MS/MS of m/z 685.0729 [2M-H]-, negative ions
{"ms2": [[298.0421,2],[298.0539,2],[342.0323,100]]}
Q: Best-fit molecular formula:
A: C13H14ClN3O4S
Q: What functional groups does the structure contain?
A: carboxylic acid, sulfonamide, benzene ring, pyrazole, aryl chloride
Q: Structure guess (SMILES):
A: O=C(O)c1cc(Cl)cc(S(=O)(=O)NCCCn2cccn2)c1
Q: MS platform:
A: Bruker timsTOF Pro 2
Q: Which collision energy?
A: 20 eV
Q: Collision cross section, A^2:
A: 241.1
